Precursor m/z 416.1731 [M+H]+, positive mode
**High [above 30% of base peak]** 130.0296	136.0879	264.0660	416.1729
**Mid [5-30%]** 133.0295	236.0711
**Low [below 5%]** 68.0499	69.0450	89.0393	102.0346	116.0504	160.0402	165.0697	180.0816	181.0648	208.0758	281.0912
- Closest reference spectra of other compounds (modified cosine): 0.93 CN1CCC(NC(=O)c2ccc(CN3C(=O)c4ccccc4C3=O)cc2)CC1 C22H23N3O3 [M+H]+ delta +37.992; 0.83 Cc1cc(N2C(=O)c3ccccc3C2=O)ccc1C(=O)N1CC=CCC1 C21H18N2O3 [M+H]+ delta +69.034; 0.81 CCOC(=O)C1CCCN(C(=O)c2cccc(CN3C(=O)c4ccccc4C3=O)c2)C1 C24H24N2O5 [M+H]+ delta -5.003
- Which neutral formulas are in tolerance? C13H19F6N9 (-2.3 ppm), C23H21N5O3 (+3.3 ppm), C15H28ClF2N5O2S (+9.1 ppm); 123 CHNOPSFCl formulas within 10 ppm
- What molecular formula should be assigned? C23H21N5O3
- SMILES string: Cc1nc2n(n1)CCCC2NC(=O)c1ccc(CN2C(=O)c3ccccc3C2=O)cc1
- Instrument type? Bruker timsTOF Pro 2
- Energy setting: stepped 20/40/60 eV
- Collision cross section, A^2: 211.3
